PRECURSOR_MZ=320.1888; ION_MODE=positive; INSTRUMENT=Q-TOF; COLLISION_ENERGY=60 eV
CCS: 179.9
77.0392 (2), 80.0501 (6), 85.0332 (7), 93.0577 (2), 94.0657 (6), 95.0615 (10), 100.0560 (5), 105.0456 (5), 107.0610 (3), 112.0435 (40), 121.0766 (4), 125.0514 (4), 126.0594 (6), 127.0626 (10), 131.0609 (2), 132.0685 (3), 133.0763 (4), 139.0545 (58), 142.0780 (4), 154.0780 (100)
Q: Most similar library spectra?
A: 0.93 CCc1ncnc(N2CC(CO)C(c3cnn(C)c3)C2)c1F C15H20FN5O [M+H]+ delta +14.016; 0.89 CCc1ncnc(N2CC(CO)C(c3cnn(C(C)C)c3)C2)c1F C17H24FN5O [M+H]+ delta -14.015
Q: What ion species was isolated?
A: [M+H]+
Q: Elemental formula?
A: C16H22FN5O
Q: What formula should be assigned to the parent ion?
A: C16H23FN5O+
Q: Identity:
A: 4-ethyl-5-fluoro-6-[(3S,4R)-3-(methoxymethyl)-4-(1-methyl-1H-pyrazol-4-yl)pyrrolidin-1-yl]pyrimidine
Q: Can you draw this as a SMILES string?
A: CCc1ncnc(N2CC(COC)C(c3cnn(C)c3)C2)c1F
